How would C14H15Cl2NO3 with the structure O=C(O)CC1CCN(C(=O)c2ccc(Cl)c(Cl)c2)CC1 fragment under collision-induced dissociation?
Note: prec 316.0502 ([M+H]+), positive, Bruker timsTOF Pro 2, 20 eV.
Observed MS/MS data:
82.066 67 C5H8N+
126.091 123 C7H12NO+
172.957 889 C7H3Cl2O+
198.066 249
298.038 30 C14H14Cl2NO2+
316.051 999 C14H16Cl2NO3+
CCS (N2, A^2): 172.3
